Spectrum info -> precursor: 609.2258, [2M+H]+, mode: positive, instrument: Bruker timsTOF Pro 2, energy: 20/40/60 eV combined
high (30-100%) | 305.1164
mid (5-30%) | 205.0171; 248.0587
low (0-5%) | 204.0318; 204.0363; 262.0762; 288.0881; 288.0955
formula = C15H17ClN4O
smiles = C1CNC(C)CN1C(=O)c1ccn(-c2cccc(Cl)c2)n1
